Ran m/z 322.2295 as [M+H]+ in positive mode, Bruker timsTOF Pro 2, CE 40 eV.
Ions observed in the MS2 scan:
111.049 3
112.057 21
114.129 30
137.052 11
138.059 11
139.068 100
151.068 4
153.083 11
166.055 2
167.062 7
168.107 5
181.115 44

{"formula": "C18H28FN3O", "groups": "amide, aniline nitrogen, benzene ring, aryl fluoride, long alkyl chain", "smiles": "CC(C)Nc1ccc(F)cc1NCC(=O)N1CCCCCCC1", "name": "1-(azocan-1-yl)-2-({5-fluoro-2-[(propan-2-yl)amino]phenyl}amino)ethan-1-one"}
